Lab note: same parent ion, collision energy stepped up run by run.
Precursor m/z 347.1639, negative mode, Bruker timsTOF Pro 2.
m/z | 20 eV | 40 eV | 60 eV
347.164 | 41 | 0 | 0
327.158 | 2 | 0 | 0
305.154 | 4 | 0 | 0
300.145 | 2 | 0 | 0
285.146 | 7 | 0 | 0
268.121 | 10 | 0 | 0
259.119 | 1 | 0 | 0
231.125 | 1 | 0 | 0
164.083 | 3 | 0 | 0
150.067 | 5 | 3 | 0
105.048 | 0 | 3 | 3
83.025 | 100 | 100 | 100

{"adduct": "[M-H]-", "fragments": "83.025 C3H3N2O-", "formula": "C16H21FN6O2", "smiles": "Cc1nc(CN2CC(F)CC2CNC(=O)c2n[nH]c3c2CCC3)no1"}
